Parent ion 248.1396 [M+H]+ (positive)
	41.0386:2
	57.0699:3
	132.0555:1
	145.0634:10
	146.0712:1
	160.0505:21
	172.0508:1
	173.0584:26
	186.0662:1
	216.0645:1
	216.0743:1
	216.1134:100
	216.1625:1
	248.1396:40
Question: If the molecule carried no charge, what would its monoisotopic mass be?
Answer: 247.1321
Question: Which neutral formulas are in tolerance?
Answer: C13H17N3O2 (+1.0 ppm), C10H18FN3O3 (-3.6 ppm), C8H18ClN7 (+4.5 ppm)
Question: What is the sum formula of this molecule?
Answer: C13H17N3O2
Question: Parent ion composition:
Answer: C13H18N3O2+
Question: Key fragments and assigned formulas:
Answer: 216.1134 C12H14N3O+, 173.0584 C9H7N3O+, 160.0505 C8H6N3O+, 145.0634 C8H7N3+, 57.0699 C4H9+
Question: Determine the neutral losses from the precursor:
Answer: CH4O (methanol) to 216.1134
Question: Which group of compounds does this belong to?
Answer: Organoheterocyclic compounds > Benzimidazoles > 2-benzimidazolylcarbamic acid esters
Question: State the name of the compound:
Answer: Parbendazole
Question: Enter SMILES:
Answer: CCCCc1ccc2nc(NC(=O)OC)[nH]c2c1
Question: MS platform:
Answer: Orbitrap ID-X
Question: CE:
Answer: merged NCE 20/30/60
